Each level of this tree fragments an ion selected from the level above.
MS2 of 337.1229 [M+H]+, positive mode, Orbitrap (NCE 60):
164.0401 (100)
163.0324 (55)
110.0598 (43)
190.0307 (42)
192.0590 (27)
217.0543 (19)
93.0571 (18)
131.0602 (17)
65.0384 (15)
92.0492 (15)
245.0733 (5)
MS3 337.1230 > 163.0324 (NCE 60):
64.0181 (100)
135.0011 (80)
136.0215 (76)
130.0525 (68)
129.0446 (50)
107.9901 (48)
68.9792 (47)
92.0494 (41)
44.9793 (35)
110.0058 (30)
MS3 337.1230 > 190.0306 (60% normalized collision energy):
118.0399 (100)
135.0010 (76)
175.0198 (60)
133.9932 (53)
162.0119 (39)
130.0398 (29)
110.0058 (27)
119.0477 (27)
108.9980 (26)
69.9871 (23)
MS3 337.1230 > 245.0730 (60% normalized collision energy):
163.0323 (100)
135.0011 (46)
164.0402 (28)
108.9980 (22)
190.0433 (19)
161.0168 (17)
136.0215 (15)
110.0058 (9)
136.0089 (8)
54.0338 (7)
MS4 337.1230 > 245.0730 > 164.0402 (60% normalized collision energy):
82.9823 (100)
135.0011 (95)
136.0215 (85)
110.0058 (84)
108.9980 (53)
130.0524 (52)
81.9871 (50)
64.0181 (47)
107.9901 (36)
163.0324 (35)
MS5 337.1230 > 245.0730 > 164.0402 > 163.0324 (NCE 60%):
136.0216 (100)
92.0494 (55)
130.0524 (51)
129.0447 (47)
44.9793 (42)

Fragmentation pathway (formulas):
C17H17N6S+ -(C9H10N4)-> C8H7N2S+
C17H17N6S+ -(C6H6N)-> C11H11N5S+ -(C3H3N3)-> C8H8N2S+ -(H)-> C8H7N2S+
1. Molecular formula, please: C17H16N6S
2. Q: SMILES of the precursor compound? CCc1nc(Nc2cnn(Cc3ccccn3)c2)c2ccsc2n1
